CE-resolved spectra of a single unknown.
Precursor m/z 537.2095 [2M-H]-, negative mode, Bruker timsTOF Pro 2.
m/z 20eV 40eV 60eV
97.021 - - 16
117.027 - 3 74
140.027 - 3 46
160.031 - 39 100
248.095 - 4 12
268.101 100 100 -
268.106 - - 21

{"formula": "C11H13F2N5O", "smiles": "Cc1[nH]nc(C)c1CNC(=O)c1cc(C(F)F)[nH]n1"}
